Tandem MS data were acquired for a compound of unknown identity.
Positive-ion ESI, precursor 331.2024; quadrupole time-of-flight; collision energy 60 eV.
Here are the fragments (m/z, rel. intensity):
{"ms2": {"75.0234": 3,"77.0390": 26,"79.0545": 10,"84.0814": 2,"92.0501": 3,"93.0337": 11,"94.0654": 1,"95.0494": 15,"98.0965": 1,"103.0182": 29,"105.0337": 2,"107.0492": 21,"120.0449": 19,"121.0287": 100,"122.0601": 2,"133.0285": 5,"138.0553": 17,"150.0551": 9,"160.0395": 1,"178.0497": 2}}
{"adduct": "[M+H]+", "fragments": "138.0553 C7H8NO2+, 121.0287 C7H5O2+, 120.0449 C7H6NO+, 107.0492 C7H7O+, 103.0182 C7H3O+, 95.0494 C6H7O+, 93.0337 C6H5O+, 77.0390 C6H5+", "formula": "C19H26N2O3", "smiles": "O=C(COc1ccc(C(=O)NC2CCCC2)cc1)NC1CCCC1"}
